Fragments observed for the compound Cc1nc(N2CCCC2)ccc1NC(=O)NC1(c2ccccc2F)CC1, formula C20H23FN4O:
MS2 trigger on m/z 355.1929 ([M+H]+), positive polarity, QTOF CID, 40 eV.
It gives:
162.0669(0.10) C8H8N3O+
178.1343(0.03) C10H16N3+
202.0981(0.11) C11H12N3O+
204.1138(1.00) C11H14N3O+
